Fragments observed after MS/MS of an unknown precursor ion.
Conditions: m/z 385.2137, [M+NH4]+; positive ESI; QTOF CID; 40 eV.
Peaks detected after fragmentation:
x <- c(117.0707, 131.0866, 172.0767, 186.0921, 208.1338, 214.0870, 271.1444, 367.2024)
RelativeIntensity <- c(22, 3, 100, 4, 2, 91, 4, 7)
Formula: C20H22FN5O
Rdbe: 12
Smiles: Cc1nc2ccc(NC(=O)C3CCCCN3Cc3ccc(F)cc3)cn2n1
